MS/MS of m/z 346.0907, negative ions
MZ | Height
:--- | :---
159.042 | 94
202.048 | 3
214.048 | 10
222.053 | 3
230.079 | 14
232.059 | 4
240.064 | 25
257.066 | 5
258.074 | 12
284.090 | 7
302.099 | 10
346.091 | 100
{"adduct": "[M-H]-", "candidate_formulas": "C15H16F3NO5 (-0.2 ppm), C12H21Cl2F2N3O2 (+0.3 ppm), C12H23ClFNO5S (+3.0 ppm), C11H18N5O6P (-4.3 ppm); 86 CHNOPSFCl formulas within 10 ppm", "formula": "C15H16F3NO5", "name": "2-[1-(1,4-dioxan-2-yl)-N-{[4-(trifluoromethyl)phenyl]methyl}formamido]acetic acid", "smiles": "O=C(O)CN(Cc1ccc(C(F)(F)F)cc1)C(=O)C1COCCO1", "instrument": "Bruker timsTOF Pro 2", "collision_energy": "20 eV", "ccs": "195.1"}
